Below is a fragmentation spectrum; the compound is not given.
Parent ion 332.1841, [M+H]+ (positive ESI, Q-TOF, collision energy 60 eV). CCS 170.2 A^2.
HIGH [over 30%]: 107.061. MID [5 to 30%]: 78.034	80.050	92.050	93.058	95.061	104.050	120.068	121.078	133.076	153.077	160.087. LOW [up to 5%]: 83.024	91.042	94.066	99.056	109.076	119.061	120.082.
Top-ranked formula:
C15H21N7O2
Report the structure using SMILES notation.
CN(C)C(=O)Cn1nc2n(c1=O)CCN(Cc1ccnc(N)c1)C2
